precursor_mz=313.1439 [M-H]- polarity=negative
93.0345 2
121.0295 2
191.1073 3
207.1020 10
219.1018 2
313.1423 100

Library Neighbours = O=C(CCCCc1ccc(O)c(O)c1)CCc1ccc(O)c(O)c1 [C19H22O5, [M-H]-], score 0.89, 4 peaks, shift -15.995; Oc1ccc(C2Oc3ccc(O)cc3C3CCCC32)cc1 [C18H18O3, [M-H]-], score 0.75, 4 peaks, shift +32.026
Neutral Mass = 314.1518
Formula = C19H22O4
Rdbe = 9
Class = Phenylpropanoids and polyketides > Diarylheptanoids > Linear diarylheptanoids
Smiles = O=C(CCCCc1ccc(O)cc1)CCc1ccc(O)c(O)c1
Name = 1-(3,4-dihydroxyphenyl)-7-(4-hydroxyphenyl)heptan-3-one
Instrument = Orbitrap ID-X
Collision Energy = NCE 20
